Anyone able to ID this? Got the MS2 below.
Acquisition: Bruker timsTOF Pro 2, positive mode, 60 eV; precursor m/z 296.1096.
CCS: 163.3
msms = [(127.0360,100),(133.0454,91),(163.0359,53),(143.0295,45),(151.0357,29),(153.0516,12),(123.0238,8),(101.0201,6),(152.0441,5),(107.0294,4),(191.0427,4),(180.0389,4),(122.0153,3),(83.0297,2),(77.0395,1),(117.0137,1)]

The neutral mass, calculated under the [M+H]+ assumption, is 296.1096 - 1.0073 = 295.1023 Da.
Formula: C15H15F2NO3, +1.1 ppm, RDBE 8 (one of 31 candidates at 10 ppm).
Top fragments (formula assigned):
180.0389 C10H6F2O+, loss of C5H10NO2
163.0359 C10H5F2+, loss of C5H11NO3
153.0516 C9H7F2+, loss of C6H9NO3
152.0441 C9H6F2+, loss of C6H10NO3
151.0357 C9H5F2+, loss of C6H11NO3
143.0295 C10H4F+, loss of C5H12FNO3
127.0360 C7H5F2+, loss of C8H11NO3
107.0294 C7H4F+, loss of C8H12FNO3
Product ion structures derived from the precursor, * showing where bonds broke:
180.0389 *C(=O)C1CC1c1ccc(F)cc1F
153.0516 *C1CC1c1ccc(F)cc1F
152.0441 *C1CC1c1ccc(F)cc1F
151.0357 *C1CC1c1ccc(F)cc1F
Output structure O=C(O)CN(C(=O)C1CC1c1ccc(F)cc1F)C1CC1, formula C15H15F2NO3.
